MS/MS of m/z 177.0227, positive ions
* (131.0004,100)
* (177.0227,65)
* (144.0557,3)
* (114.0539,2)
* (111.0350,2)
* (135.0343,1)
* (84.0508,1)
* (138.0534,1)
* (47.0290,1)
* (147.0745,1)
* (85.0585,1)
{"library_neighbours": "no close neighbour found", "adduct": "[M+H]+", "formula": "C6H6ClFN2O", "precursor_ion": "C6H7ClFN2O+", "smiles": "c1nnc(Cl)cc1OCCF", "name": "3-Chloro-5-(2-fluoroethoxy)pyridazine", "instrument": "Orbitrap ID-X", "collision_energy": "NCE 20"}
